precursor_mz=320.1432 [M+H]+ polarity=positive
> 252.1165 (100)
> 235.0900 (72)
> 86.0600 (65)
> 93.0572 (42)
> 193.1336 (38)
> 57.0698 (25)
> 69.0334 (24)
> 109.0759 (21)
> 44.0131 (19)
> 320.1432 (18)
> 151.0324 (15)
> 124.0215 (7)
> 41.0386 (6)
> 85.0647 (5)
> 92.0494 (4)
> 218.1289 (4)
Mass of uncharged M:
319.1354
Determine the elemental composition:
C16H21N3O2S
Parent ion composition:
C16H22N3O2S+
Write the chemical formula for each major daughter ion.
252.1165 C12H18N3OS+, 235.0900 C12H15N2OS+, 86.0600 C4H8NO+
Elucidated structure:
N(C(=O)CC(C)C)c1ccc(NC(=S)NC(=O)C2CC2)cc1
Which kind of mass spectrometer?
Orbitrap ID-X
CE:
stepped or merged NCE 20/30/60
